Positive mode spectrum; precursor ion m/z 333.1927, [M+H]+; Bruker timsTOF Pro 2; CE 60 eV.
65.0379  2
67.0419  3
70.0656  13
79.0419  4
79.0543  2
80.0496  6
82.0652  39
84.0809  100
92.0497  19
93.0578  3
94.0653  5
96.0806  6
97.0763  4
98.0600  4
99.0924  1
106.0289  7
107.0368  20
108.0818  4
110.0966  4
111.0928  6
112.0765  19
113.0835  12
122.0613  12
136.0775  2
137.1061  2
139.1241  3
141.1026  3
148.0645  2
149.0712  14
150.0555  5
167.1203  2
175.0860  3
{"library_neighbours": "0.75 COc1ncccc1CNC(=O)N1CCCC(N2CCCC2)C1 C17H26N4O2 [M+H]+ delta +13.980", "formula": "C17H24N4O3", "precursor_ion": "C17H25N4O3+", "groups": "amide; lactam; methoxy; tertiary amine; pyridine", "smiles": "COc1cncc(C(=O)NC2CN(C3CCCN(C)C3=O)C2)c1C"}
